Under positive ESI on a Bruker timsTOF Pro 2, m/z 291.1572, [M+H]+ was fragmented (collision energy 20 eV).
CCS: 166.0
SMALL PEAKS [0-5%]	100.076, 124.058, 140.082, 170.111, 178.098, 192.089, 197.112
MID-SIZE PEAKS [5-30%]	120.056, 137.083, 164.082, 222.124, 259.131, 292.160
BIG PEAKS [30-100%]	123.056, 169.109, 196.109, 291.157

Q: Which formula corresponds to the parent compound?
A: C13H18N6O2
Q: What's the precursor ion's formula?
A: C13H19N6O2+
Q: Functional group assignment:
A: amide; methoxy; pyrrolidine; pyrazole
Q: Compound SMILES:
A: CCc1cc(C(=O)N2CC(OC)CC2c2ncn[nH]2)[nH]n1
